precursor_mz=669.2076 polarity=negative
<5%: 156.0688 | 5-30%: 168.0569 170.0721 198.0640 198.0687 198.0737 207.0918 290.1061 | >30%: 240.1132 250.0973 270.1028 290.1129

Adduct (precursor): [2M-H]-. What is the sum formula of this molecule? C16H15F2N3O3. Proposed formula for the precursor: C32H29F4N6O6-. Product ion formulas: 198.0737 C10H10F2NO-; 170.0721 C10H8N3-; 168.0569 C10H6N3-. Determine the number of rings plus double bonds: 10. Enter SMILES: CC1C(C(=O)NCc2cccc(-n3ccc(C(=O)O)n3)c2)C1(F)F. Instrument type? Bruker timsTOF Pro 2. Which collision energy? 60 eV. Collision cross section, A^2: 241.3.
